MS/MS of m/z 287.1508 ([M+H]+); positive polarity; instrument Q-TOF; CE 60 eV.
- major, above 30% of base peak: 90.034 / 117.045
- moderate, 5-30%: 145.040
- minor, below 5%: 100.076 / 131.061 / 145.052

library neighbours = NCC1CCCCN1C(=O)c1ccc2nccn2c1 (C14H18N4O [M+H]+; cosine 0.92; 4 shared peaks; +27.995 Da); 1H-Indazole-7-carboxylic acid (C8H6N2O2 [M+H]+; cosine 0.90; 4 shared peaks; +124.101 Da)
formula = C15H18N4O2
smiles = c1(C(=O)N2CC(N3CCOCC3)C2)ccc2[nH]cnc2c1
